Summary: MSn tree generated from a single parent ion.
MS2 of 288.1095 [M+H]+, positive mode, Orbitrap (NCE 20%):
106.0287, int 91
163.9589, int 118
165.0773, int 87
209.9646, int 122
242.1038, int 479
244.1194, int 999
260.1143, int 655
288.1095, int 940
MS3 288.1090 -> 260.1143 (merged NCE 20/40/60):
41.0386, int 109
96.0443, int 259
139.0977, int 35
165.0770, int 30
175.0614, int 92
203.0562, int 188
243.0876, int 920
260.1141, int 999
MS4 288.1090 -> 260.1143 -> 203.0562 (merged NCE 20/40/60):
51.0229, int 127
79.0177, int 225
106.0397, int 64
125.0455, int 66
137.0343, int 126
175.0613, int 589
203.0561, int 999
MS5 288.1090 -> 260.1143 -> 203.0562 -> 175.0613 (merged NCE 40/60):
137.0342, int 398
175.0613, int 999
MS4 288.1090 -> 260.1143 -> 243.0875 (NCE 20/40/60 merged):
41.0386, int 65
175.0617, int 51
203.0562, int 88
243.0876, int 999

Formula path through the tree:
C13H14N5O3+ -(CO)-> C12H14N5O2+ -(C3H7N)-> C9H7N4O2+ -(CO)-> C8H7N4O+
C13H14N5O3+ -(CO)-> C12H14N5O2+ -(H3N)-> C12H11N4O2+
Proposed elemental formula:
C13H13N5O3
In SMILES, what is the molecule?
Cc1nnc(NC(=O)c2ccc(C(=O)O)nc2)n1C1CC1
